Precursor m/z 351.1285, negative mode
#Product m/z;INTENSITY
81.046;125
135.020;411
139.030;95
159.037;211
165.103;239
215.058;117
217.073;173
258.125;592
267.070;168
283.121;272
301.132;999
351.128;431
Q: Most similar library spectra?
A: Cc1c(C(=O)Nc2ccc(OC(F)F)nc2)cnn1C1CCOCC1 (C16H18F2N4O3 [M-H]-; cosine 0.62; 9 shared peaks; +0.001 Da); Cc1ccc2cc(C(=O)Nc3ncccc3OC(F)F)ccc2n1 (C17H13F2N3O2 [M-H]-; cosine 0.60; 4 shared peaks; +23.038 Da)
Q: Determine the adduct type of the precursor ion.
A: [M-H]-
Q: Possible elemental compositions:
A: C16H18F2N4O3 (+3.1 ppm), C14H24O10 (-3.3 ppm), C10H20F4N4O5 (-3.4 ppm), C14H26FN2O3PS (-8.0 ppm), C9H23F2N4O6P (+9.8 ppm); 76 CHNOPSFCl formulas within 10 ppm
Q: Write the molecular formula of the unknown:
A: C16H18F2N4O3
Q: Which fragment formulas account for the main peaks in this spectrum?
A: 301.132 C15H17N4O3-, 267.070 C11H9F2N4O2-, 217.073 C10H9N4O2-, 215.058 C10H7N4O2-, 165.103 C9H13N2O-, 159.037 C6H5F2N2O-, 135.020 C6H3N2O2-, 81.046 C4H5N2-
Q: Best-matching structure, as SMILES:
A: Cc1nn(C2CCOCC2)cc1C(=O)Nc1ccc(OC(F)F)nc1
Q: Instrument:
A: Bruker timsTOF Pro 2
Q: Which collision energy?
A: 40 eV
Q: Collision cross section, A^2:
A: 190.1
